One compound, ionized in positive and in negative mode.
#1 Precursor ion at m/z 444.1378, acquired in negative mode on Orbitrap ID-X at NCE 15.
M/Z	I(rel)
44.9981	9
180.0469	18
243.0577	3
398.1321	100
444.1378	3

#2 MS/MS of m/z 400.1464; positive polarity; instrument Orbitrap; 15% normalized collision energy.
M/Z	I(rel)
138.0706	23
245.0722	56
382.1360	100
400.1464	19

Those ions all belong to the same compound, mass 399.1396 from 444.1378 as [M+HCOO]-, 399.1391 from 400.1464 as [M+H]+.
{"formula": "C21H19F2N3O3", "fragments": "from the [M+HCOO]- precursor, 398.1321 C21H18F2N3O3-; 243.0577 C13H8FN2O2-; 180.0469 C9H7FNO2-", "smiles": "O=C(NCc1ccc(Oc2cccnc2)c(F)c1)NCC(O)c1ccc(F)cc1"}
